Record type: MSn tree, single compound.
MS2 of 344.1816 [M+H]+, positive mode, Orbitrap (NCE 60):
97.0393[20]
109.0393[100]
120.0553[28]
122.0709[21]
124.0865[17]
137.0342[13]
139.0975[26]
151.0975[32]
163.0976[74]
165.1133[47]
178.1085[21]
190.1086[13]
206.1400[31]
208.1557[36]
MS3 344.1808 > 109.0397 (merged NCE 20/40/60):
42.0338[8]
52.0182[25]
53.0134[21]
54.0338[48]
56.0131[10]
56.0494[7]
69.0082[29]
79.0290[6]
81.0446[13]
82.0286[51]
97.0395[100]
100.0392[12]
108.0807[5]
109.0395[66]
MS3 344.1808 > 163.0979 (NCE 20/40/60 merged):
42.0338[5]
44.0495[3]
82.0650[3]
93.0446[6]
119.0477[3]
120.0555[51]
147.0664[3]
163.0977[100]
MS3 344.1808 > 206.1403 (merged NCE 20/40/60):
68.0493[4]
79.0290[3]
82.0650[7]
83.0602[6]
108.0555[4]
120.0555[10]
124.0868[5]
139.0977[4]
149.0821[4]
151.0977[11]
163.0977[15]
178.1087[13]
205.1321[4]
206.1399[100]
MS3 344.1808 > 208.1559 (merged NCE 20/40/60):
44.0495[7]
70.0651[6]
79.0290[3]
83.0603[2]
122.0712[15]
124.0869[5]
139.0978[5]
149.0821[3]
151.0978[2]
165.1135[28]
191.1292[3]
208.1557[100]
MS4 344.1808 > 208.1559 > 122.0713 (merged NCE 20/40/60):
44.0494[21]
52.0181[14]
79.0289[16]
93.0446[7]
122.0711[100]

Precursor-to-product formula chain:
C16H22N7O2+ -(C11H17N5O)-> C5H5N2O+
C16H22N7O2+ -(C8H11N3O2)-> C8H11N4+
C16H22N7O2+ -(C6H6N2O2)-> C10H16N5+
C16H22N7O2+ -(C6H4N2O2)-> C10H18N5+ -(C4H10N2)-> C6H8N3+
Neutral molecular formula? C16H21N7O2
Canonical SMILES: CN(C)c1ccc(N2CCN(C(=O)COc3ncccn3)CC2)nn1
